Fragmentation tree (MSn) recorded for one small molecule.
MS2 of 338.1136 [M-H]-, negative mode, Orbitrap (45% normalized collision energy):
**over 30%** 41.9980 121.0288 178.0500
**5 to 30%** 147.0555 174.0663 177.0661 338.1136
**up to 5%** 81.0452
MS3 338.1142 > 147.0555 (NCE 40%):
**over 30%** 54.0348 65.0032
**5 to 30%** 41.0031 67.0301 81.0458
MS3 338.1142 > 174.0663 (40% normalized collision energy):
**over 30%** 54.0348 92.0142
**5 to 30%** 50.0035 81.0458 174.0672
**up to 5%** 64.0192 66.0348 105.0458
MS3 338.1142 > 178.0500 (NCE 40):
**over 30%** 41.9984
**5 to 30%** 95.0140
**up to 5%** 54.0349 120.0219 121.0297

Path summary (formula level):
C18H16N3O4- -(C10H9NO3)-> C8H7N2O-
C18H16N3O4- -(C9H8O3)-> C9H8N3O-
C18H16N3O4- -(C9H8N2O)-> C9H8NO3-
Question: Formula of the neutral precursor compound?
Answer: C18H17N3O4
Question: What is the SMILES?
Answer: O(C)C(=O)c1ccc(C(=O)NCc2ccc(-c3ccnn3C)o2)cc1
